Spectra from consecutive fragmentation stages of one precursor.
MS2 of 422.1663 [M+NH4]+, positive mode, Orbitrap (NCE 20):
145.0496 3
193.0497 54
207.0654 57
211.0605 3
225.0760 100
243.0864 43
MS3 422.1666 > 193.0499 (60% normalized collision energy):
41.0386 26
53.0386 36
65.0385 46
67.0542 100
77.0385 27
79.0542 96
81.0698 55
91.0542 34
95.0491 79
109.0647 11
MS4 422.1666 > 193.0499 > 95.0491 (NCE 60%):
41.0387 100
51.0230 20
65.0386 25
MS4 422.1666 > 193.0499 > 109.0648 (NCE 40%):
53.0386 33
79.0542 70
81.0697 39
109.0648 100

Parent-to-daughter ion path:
C17H28NO11+ -(C7H19NO7)-> C10H9O4+ -(C4H2O3)-> C6H7O+
C17H28NO11+ -(C7H19NO7)-> C10H9O4+ -(C3O3)-> C7H9O+
Based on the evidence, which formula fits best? C17H24O11
Based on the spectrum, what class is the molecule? Lipids and lipid-like molecules > Prenol lipids > Terpene glycosides
NP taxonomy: Terpenoids; Monoterpenoids; Iridoids monoterpenoids
Structure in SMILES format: COC(=O)C1=COC(OC2OC(CO)C(O)C(O)C2O)C2C(C)CC(=O)C12O
Q: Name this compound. Hastatoside
Which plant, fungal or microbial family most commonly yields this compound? Verbenaceae
